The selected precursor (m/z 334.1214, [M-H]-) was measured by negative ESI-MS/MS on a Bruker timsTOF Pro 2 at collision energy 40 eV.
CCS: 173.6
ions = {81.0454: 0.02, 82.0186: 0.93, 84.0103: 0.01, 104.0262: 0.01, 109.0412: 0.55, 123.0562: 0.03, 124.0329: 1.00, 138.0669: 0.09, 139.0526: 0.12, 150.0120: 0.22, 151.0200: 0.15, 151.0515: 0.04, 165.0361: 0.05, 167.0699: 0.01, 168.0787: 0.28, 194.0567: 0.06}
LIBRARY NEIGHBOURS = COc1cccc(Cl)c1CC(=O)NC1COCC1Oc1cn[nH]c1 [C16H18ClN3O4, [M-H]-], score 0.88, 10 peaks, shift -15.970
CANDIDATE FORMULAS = C16H18FN3O4 (+1.6 ppm), C14H23F2N3S2 (-4.4 ppm), C12H24ClF2NO5 (-7.3 ppm); 59 CHNOPSFCl formulas within 10 ppm
FORMULA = C16H18FN3O4
FRAGMENTS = 194.0567 C8H8N3O3-, 165.0361 C9H6FO2-, 151.0200 C8H4FO2-, 138.0669 C6H8N3O-, 109.0412 C5H5N2O-
SMILES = COc1ccc(F)cc1CC(=O)NC1COCC1Oc1cn[nH]c1
